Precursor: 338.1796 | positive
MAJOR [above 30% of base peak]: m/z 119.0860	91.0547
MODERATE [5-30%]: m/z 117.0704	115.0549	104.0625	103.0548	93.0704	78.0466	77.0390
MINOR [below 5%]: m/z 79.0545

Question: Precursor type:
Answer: [M+H]+
Question: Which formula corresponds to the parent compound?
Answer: C18H27NO3S
Question: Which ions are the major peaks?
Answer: 119.0860 C9H11+; 117.0704 C9H9+; 104.0625 C8H8+; 103.0548 C8H7+; 91.0547 C7H7+
Question: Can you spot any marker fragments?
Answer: 91.0547 = benzyl/tropylium, 77.0390 = phenyl
Question: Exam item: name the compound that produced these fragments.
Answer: 3-{[(3-ethylphenyl)methyl][(oxolan-2-yl)methyl]amino}-1lambda6-thiolane-1,1-dione
Question: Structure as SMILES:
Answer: c1cc(CC)cc(CN(CC2CCCO2)C2CCS(=O)(=O)C2)c1
Question: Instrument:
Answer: Bruker timsTOF Pro 2
Question: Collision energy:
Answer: 60 eV
Question: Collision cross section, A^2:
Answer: 180.0
